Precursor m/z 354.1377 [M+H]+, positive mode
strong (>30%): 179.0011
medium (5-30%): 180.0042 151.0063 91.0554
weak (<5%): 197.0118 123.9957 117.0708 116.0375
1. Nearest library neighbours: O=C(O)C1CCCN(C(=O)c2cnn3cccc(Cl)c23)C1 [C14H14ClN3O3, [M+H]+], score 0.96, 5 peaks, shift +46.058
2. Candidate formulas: C18H19N5OS (-1.7 ppm), C20H20ClN3O (+2.6 ppm), C13H17ClFN9 (+7.0 ppm); 67 CHNOPSFCl formulas within 10 ppm
3. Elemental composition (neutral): C20H20ClN3O
4. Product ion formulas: 179.0011 C8H4ClN2O+, 151.0063 C7H4ClN2+, 91.0554 C7H7+
5. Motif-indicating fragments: 91.0554 = benzyl/tropylium
6. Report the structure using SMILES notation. O=C(c1cc2cc(Cl)ccn2n1)N1CCCCC1Cc1ccccc1
7. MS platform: Bruker timsTOF Pro 2
8. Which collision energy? 40 eV
9. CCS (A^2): 180.3
